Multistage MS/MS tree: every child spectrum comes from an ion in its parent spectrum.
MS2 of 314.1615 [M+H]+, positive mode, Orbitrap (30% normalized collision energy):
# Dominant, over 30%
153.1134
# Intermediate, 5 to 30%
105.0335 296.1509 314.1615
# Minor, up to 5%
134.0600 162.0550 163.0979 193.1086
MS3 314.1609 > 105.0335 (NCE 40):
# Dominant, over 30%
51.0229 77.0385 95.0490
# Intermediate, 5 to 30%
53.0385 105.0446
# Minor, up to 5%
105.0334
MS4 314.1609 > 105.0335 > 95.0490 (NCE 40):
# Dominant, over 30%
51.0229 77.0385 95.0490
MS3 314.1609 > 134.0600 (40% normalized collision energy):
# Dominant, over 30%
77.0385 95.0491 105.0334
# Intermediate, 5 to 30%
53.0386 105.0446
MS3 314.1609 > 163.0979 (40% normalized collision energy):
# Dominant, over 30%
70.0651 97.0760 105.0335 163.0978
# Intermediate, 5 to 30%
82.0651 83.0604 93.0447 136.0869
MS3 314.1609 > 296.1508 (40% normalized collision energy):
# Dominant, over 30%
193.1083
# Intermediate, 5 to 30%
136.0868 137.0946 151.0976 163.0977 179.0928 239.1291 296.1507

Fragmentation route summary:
C16H20N5O2+ -(C9H15N5O)-> C7H5O+
C16H20N5O2+ -(C8H12N4O)-> C8H8NO+
C16H20N5O2+ -(C8H9NO2)-> C8H11N4+
C16H20N5O2+ -(H2O)-> C16H18N5O+
Formula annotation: C16H19N5O2. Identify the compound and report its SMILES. CN(C)c1ccnc(CNC(=O)CNC(=O)c2ccccc2)n1.
